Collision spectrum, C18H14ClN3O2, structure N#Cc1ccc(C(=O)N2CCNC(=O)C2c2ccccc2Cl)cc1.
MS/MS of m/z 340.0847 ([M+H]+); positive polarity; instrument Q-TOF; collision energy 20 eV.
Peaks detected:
over 30%: m/z 173.0717 [C10H9N2O+] 130.0296 [C8H4NO+] 312.0897 [C17H15ClN3O+]
5 to 30%: m/z 140.0269 [C7H7ClN+] 217.0843 [C11H11N3O2+] 340.0853 [C18H15ClN3O2+]
